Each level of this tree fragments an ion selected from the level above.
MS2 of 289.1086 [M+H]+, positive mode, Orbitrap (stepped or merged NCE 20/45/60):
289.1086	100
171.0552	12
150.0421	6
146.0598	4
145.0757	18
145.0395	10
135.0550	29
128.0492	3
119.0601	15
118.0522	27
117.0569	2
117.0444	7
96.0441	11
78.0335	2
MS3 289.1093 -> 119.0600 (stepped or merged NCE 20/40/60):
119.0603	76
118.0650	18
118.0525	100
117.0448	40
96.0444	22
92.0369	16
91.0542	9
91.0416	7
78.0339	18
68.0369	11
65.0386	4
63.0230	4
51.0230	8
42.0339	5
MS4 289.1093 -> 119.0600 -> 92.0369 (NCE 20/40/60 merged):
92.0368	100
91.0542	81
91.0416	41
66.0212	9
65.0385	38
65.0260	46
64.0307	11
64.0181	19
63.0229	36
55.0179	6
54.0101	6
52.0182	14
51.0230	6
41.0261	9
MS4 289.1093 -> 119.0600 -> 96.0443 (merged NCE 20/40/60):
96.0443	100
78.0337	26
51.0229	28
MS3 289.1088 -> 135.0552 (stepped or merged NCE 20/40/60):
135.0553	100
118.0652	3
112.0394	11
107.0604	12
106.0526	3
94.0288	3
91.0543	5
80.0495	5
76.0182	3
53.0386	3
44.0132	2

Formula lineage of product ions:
C17H13N4O+ -(C10H6N2O)-> C7H7N2+ -(C2H3)-> C5H4N2+
Formula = C17H12N4O
Smiles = O=C(Nc1cnc2ccccc2c1)c1ccc2nccn2c1
